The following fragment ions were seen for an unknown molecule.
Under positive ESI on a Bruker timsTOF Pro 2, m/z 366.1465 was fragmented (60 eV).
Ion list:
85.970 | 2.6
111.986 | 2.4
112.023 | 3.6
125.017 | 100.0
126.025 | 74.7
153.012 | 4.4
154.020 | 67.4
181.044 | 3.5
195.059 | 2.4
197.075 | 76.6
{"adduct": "[M+H]+", "formula": "C15H22F3N3O2S", "name": "3-methyl-N-[2-methyl-4-(2-methylpropyl)-1,3-thiazol-5-yl]-2-(trifluoromethyl)morpholine-4-carboxamide", "smiles": "Cc1nc(CC(C)C)c(NC(=O)N2CCOC(C(F)(F)F)C2C)s1"}
